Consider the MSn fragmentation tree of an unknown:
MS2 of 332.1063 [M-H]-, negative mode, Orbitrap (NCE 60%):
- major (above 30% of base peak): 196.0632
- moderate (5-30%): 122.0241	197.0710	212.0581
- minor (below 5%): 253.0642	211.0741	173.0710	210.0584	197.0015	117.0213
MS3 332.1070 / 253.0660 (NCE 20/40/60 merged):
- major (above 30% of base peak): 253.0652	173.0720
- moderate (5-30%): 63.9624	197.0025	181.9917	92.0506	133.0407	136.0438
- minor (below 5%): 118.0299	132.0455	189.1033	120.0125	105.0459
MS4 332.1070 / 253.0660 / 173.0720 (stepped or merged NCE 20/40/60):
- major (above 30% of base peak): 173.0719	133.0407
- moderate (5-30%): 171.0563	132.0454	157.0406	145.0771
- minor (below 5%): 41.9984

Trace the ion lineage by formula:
C16H18N3O3S-, minus C5H5N gives C11H13N2O3S-
{"formula": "C16H19N3O3S", "smiles": "CC(C)(C)NS(=O)(=O)c1ccc(NC(=O)c2ccncc2)cc1", "name": "N-[4-(tert-butylsulfamoyl)phenyl]pyridine-4-carboxamide"}
